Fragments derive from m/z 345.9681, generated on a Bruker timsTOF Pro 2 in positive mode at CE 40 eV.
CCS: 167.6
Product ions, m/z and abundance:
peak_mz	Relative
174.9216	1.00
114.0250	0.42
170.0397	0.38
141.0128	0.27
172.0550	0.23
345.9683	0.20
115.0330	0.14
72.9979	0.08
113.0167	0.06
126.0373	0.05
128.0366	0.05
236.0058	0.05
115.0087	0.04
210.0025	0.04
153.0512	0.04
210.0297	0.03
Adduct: [M+H]+
Precursor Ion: C11H13BrN3OS2+
Formula: C11H12BrN3OS2
Rdbe: 7
Smiles: CNc1ncc(C(=O)N(C)Cc2sccc2Br)s1
